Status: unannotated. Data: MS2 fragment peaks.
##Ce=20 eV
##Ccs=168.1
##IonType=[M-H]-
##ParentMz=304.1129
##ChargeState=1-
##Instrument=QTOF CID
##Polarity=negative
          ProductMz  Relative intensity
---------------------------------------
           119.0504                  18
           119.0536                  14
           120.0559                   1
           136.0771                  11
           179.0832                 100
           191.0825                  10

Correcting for [M-H]-, the parent compound comes out at 304.1129 + 1.0073 = 305.1202 Da.
Mass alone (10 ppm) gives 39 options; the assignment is C15H19N3O2S, error +1.2 ppm, RDBE 8.
Product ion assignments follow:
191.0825 C10H11N2O2-, loss of C5H7NS
179.0832 C9H11N2O2-, loss of C6H7NS
136.0771 C8H10NO-, loss of C7H8N2OS
119.0504 C8H7O-, loss of C7H11N3OS
Formula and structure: C15H19N3O2S; Cc1cnc(CCNC(=O)NCCc2ccc(O)cc2)s1
